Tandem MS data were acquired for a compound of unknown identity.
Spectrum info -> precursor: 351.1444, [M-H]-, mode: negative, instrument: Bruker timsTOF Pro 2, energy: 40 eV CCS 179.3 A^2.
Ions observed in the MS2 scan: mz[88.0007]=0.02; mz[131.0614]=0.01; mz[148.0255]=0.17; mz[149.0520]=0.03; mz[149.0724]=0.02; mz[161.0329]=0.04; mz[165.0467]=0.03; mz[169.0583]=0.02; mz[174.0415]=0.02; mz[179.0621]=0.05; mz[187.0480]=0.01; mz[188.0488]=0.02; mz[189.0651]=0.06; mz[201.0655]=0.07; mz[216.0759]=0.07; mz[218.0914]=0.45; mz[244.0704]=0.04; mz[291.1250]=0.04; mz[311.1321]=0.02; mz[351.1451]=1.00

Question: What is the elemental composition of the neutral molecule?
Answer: C17H19F3N4O
Question: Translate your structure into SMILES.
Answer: CCc1cnccc1C(=O)N1CCCC(c2ncc(C(F)(F)F)[nH]2)C1
